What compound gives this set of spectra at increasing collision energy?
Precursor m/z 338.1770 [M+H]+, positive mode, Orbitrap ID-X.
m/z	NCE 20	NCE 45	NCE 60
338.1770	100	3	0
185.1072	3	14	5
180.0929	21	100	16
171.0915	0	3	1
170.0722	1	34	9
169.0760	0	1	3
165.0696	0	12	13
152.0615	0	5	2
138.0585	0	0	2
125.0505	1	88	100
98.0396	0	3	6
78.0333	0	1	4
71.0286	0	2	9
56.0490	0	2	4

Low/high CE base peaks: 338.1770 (C19H21FN5+) / 125.0505 (C6H6FN2+).
Fragment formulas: 185.1072 C12H13N2+; 180.0929 C9H11FN3+; 170.0722 C10H8N3+; 125.0505 C6H6FN2+. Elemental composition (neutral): C19H20FN5. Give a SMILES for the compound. CCc1ncnc(N2CC(n3c(C4CC4)nc4ccccc43)C2)c1F.
